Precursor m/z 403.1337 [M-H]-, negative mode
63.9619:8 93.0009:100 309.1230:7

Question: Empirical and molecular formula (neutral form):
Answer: C20H24N2O5S
Question: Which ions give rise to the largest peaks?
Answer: 309.1230 C18H17N2O3-; 93.0009 C2H5O2S-; 63.9619 O2S-
Question: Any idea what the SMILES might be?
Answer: CCS(=O)(=O)N1CCCc2cc(NC(=O)COc3ccccc3OC)ccc21
Question: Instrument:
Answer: Orbitrap ID-X
Question: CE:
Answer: 20% (normalized)
